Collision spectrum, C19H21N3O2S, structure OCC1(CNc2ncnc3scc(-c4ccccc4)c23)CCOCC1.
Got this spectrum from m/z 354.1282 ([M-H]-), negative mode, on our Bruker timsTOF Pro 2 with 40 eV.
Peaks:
83.050 [2] C5H7O-, 113.061 [10] C6H9O2-, 226.045 [100] C12H8N3S-, 354.130 [13] C19H20N3O2S-
Ion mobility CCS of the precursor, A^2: 181.6
